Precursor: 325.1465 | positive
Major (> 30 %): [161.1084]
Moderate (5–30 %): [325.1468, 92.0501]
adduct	[M+H]+
candidate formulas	C18H17FN4O (+1.8 ppm), C17H22ClFN2O (-3.8 ppm), C17H21FO5 (+5.9 ppm); 45 CHNOPSFCl formulas within 10 ppm
formula	C18H17FN4O
rdbe	12
smiles	Fc1ccc(-c2noc(CN(Cc3cccnc3)C3CC3)n2)cc1
instrument	Bruker timsTOF Pro 2
collision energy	20 eV
ccs	173.2
